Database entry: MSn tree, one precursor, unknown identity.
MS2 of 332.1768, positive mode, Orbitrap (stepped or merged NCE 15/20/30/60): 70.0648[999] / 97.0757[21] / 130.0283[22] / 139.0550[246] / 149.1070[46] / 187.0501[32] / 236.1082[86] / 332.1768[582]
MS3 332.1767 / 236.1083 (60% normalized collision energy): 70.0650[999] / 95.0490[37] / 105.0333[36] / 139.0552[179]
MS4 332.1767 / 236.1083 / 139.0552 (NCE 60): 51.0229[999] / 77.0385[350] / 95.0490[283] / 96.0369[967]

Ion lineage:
C18H23FN3O2+, minus C5H8N2 gives C13H15FNO2+, minus C5H7NO gives C8H8FO+
Precursor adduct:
[M+H]+
Molecular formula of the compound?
C18H22FN3O2
Tentative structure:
COc1ccc(CC(=O)N2CCCC2c2c(C)n[nH]c2C)cc1F
